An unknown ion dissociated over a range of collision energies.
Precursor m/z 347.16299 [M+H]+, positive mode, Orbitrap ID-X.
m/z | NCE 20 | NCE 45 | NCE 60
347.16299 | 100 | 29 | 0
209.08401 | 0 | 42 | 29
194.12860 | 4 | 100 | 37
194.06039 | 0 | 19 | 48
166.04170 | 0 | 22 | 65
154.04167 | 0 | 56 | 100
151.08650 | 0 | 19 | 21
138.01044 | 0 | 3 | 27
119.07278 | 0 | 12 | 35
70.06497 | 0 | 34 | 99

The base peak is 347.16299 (C18H24ClN4O+) when the collision energy is low and 154.04167 (C8H9ClN+) when it is high.
- Product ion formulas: 209.08401 C11H14ClN2+, 194.12860 C10H16N3O+, 166.04170 C9H9ClN+, 154.04167 C8H9ClN+, 151.08650 C8H11N2O+, 138.01044 C7H5ClN+, 119.07278 C8H9N+, 70.06497 C4H8N+
- Best-fit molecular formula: C18H23ClN4O
- Canonical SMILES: CC(C)c1nc(=O)cc(CN2CCN(c3ccccc3Cl)CC2)[nH]1
